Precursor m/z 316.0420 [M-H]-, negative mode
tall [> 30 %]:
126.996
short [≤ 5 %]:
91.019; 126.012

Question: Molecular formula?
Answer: C13H16ClNO4S
Question: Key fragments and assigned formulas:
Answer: 126.996 C6H4ClO-; 91.019 C6H3O-
Question: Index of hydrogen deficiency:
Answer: 6
Question: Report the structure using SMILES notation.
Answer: O=C(COc1ccc(Cl)cc1)NC1CCS(=O)(=O)CC1
Question: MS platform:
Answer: Bruker timsTOF Pro 2
Question: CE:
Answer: 60 eV
Question: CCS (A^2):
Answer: 170.8
